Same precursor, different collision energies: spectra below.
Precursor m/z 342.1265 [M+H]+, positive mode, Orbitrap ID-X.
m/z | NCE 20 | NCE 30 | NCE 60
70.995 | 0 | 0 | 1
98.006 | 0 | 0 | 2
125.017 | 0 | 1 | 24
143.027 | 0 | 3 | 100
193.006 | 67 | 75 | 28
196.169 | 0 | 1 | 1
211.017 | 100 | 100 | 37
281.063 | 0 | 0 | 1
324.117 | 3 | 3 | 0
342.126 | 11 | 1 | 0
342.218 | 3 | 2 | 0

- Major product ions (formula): 193.006 C8H5N2O2S+, 125.017 C5H5N2S+
- Which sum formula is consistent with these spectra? C18H19N3O2S
- Deduced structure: CCCCc1ccc(NC(=O)c2cnc3scc(C)n3c2=O)cc1
